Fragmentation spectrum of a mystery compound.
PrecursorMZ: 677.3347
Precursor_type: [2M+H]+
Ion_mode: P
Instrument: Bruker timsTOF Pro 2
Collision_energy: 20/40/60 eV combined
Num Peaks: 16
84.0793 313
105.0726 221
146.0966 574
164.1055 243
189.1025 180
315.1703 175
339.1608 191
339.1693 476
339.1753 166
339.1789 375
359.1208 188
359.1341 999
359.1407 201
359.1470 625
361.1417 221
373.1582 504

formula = C20H22N2O3
groups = phenol; alcohol; urea; benzene ring
smiles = O=C(NCC1(O)Cc2ccccc2C1)NC1CCc2c(O)cccc21
